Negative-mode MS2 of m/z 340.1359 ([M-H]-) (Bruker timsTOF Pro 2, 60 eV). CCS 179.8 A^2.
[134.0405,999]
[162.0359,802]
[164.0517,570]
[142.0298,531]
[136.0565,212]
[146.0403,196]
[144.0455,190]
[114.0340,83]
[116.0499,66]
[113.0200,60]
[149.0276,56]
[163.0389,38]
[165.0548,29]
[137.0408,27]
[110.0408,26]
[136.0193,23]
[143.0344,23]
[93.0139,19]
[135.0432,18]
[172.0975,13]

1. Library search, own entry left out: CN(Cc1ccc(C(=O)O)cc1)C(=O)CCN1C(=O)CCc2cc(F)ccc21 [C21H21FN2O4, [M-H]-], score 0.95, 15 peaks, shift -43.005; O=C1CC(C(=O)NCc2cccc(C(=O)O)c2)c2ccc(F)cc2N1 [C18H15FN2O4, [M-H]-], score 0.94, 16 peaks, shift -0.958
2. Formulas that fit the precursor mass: C12H22ClF2N5O2 (+0.5 ppm), C17H21F2NO4 (-2.0 ppm), C14H25ClFNO5 (+7.8 ppm), C17H24FNO3S (-8.5 ppm), C12H21F2N3O6 (+9.8 ppm); 50 CHNOPSFCl formulas within 10 ppm
3. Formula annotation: C17H21F2NO4
4. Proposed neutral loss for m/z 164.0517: C8H13FO3
5. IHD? 7
6. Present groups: carboxylic acid, amide, benzene ring, aryl fluoride
7. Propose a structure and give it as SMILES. O=C(CCc1cccc(F)c1F)NCC(C(=O)O)C1CCOCC1
8. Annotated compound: 3-[3-(2,3-difluorophenyl)propanamido]-2-(oxan-4-yl)propanoic acid
